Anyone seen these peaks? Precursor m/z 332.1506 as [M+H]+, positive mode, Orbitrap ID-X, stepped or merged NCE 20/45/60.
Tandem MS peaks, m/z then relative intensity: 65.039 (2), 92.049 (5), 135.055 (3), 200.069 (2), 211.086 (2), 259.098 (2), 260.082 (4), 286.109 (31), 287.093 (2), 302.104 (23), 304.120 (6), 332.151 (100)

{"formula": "C19H17N5O", "smiles": "CCOc1ccccc1Nc1ncnc2c1cnn2-c1ccccc1"}
